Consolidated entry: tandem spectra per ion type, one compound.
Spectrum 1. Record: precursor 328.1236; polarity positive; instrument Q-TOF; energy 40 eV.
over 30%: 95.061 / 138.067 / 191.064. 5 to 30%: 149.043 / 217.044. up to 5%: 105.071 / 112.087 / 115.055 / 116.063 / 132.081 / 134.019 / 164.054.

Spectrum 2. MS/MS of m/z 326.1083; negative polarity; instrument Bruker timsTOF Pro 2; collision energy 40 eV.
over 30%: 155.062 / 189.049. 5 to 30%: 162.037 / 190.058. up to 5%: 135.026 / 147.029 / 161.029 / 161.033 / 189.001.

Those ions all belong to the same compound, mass 327.1163 from 328.1236 as [M+H]+, 327.1156 from 326.1083 as [M-H]-.
MolecularFormula: C16H17N5OS
Annotated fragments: from the [M-H]- precursor, 190.058 C10H10N2S-, 189.049 C10H9N2S-, 162.037 C9H8NS-
Best-matching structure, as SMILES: Cc1ccccc1-c1cnc(NC(=O)NCc2nccn2C)s1
